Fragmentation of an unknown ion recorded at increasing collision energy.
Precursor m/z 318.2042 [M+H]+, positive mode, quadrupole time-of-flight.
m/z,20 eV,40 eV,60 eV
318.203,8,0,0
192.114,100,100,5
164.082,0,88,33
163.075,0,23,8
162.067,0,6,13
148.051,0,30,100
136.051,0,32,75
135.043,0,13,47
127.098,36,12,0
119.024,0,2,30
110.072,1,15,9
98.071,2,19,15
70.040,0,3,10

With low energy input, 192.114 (C10H14N3O+) is the prominent product ion; with high energy input, 148.051 (C7H6N3O+) is.
- Write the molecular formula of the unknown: C15H23N7O
- What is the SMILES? CCN(CC)c1ccc(NC(=O)NCc2nncn2CC)cn1
